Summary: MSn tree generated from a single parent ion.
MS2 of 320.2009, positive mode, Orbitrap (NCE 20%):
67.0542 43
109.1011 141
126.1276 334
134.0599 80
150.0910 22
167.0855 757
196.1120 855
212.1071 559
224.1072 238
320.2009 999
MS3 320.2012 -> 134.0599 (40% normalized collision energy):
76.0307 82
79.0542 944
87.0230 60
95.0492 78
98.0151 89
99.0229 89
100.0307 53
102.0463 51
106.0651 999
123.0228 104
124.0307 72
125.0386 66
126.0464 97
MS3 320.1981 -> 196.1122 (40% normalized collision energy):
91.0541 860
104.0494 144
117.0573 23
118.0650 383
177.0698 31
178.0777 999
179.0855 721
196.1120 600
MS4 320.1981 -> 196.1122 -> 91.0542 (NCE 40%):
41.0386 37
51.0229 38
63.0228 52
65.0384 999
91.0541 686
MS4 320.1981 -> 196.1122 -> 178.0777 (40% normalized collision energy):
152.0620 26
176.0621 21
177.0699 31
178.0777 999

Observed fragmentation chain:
C22H26NO+ -(C14H18)-> C8H8NO+
C22H26NO+ -(C8H12O)-> C14H14N+ -(C7H7N)-> C7H7+
C22H26NO+ -(C8H12O)-> C14H14N+ -(H4N)-> C14H10+
- Which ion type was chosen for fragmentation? [M+H]+
- Proposed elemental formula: C22H25NO
- Give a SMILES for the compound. O=C(NCCC1=CCCCC1)C(c1ccccc1)c1ccccc1
